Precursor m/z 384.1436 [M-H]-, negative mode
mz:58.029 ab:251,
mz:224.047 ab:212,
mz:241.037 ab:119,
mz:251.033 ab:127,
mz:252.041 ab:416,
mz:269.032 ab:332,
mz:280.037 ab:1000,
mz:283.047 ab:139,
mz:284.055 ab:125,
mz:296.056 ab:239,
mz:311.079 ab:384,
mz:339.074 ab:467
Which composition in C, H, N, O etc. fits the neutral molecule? C21H23NO6
Which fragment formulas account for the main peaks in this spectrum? 339.074 C18H13NO6-; 311.079 C17H13NO5-; 252.041 C15H8O4-
Compound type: Hydrocarbon derivatives > Tropones
Identify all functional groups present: amide; phenol; methoxy; benzene ring
Output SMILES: COc1c(O)cc2c(c1OC)-c1ccc(OC)c(=O)cc1C(NC(C)=O)CC2
What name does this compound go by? 3-Desmethylcolchicine
Best-documented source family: Colchicaceae
Which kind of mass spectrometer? Orbitrap ID-X
CE: 60% (normalized)
